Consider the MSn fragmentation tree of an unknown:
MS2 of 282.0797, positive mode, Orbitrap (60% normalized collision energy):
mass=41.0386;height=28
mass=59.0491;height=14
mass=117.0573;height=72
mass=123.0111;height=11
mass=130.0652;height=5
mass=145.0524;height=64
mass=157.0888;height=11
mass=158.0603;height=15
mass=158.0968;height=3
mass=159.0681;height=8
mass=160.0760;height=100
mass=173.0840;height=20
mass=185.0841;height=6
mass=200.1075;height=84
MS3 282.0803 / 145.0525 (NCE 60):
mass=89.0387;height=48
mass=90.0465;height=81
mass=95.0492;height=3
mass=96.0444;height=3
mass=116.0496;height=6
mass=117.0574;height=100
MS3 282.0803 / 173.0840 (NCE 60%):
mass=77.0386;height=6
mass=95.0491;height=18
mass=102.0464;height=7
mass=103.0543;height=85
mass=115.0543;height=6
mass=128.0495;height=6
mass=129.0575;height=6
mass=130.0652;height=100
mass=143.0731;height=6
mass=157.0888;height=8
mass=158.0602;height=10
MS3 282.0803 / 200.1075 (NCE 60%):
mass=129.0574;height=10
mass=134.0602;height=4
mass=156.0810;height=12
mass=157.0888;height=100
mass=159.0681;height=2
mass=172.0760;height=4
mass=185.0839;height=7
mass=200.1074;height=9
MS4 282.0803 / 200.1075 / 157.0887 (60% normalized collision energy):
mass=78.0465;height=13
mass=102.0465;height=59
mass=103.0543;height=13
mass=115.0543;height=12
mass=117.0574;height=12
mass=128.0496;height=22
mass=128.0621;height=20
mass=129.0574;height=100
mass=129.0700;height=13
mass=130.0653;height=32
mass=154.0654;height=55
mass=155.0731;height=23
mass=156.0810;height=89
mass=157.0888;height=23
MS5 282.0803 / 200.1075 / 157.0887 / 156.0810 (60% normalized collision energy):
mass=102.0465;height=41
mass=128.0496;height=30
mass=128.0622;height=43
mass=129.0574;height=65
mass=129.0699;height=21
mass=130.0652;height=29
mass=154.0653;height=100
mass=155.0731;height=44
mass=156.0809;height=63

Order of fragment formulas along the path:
C13H16NO4S+, minus C4H9O3S gives C9H7NO+
C13H16NO4S+, minus C2H5O3S gives C11H11NO+
C13H16NO4S+, minus H2O3S gives C13H14NO+, minus C2H3O gives C11H11N+, minus H gives C11H10N+
1. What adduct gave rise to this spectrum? [M]+
2. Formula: C13H16NO4S+
3. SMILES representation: COc1ccc2c(ccc[n+]2CCCS(=O)(=O)O)c1
4. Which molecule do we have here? 3-(6-methoxyquinolin-1-ium-1-yl)propane-1-sulfonic acid
